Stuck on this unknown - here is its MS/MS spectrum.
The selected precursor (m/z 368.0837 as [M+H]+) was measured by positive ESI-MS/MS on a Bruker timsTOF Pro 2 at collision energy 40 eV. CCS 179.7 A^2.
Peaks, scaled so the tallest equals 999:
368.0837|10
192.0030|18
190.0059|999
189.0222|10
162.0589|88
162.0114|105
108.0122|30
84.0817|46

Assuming [M+H]+, subtracting the adduct gives 368.0837 - 1.0073 = 367.0764 Da for the neutral.
Elemental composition C16H18ClN3O3S (+1.9 ppm, RDBE 9), picked from 140 formulas within 10 ppm.
How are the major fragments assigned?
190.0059 C10H5ClNO+, loss of C6H14N2O2S
162.0589 C6H12NO2S+, loss of C10H7ClN2O
84.0817 C5H10N+, loss of C11H9ClN2O3S
Here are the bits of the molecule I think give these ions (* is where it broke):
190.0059 *C(=O)c1cc(Cl)cc2cccnc12
162.0589 *CC1CCCN1S(C)(=O)=O
84.0817 *CC1CCCN1*
Annotation: CS(=O)(=O)N1CCCC1CNC(=O)c1cc(Cl)cc2cccnc12, C16H18ClN3O3S
